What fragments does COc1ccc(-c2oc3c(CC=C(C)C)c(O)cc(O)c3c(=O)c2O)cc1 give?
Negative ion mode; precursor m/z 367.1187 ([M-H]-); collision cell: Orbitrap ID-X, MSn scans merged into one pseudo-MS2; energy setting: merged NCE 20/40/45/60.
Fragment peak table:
- S (above 30% of base peak): 103.0188, 131.0137, 175.0034, 281.0444, 297.0392, 367.1168
- M (5-30%): 49.0082, 75.0239, 79.0188, 93.0344, 123.0450, 132.0216, 133.0293, 135.0087, 163.0035, 176.0112, 188.0111, 253.0497, 269.0445, 309.0392
